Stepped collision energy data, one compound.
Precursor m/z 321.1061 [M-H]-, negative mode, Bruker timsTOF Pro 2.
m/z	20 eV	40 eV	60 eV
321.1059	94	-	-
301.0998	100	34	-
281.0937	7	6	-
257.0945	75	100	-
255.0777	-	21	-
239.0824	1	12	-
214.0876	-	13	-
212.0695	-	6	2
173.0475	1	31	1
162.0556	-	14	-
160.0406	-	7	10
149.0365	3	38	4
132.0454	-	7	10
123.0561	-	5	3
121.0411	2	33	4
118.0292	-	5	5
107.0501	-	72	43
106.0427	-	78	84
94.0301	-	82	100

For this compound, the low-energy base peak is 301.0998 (C16H14FN2O3-) and the high-energy base peak is 94.0301 (C5H4NO-).
Fragments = 301.0998 C16H14FN2O3-, 257.0945 C14H13N2O3-, 255.0777 C14H11N2O3-, 239.0824 C14H11N2O2-, 162.0556 C9H8NO2-, 121.0411 C6H5N2O-, 107.0501 C7H7O-, 106.0427 C7H6O-
Formula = C16H16F2N2O3
Smiles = Cc1ccc(C(=O)NCc2cccc(OCC(F)F)n2)cc1O
